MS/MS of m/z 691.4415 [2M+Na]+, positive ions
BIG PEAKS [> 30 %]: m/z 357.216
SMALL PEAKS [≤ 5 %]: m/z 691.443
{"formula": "C19H30N2O3", "fragments": "357.216 C19H30N2NaO3+", "instrument": "Bruker timsTOF Pro 2", "collision_energy": "stepped 20/40/60 eV", "ccs": "265.1"}
